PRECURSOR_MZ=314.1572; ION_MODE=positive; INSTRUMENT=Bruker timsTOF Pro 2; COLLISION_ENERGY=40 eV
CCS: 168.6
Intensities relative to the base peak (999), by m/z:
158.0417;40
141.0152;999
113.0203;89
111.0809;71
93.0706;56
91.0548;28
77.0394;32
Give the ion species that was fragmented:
[M+H]+
Which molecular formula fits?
C16H21F2NO3
Deduced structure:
CCOC1CC(CO)(NC(=O)c2cc(F)ccc2F)C1(C)C
